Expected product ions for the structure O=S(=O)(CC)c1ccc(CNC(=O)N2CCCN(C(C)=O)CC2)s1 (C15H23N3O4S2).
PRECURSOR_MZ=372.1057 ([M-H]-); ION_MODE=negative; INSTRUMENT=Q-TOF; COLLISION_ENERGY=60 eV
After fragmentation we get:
**TALL [above 30% of base peak]** 80.981 [C4HS-]	93.001 [C2H5O2S-]	174.989 [C6H7O2S2-]
**MEDIUM [5-30%]** 63.961 [O2S-]	70.067 [C4H8N-]	93.006	97.983
**SHORT [below 5%]** 69.988
